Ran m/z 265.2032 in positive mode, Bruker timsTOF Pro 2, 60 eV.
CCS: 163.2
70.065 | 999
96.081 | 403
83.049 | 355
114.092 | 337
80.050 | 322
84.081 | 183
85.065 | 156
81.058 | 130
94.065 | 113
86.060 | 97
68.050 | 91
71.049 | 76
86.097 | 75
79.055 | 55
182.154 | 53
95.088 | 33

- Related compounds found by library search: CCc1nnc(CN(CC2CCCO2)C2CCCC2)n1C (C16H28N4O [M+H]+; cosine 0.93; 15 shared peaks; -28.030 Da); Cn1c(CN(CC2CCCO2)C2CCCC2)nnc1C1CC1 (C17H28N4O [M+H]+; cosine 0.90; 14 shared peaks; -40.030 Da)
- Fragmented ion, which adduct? [M+H]+
- Uncharged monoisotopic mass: 264.1950
- what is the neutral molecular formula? C14H24N4O
- Assign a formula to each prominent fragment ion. 96.081 C6H10N+; 83.049 C5H7O+; 70.065 C4H8N+
- SMILES: Cn1cnnc1CN(CC1CCCO1)C1CCCC1
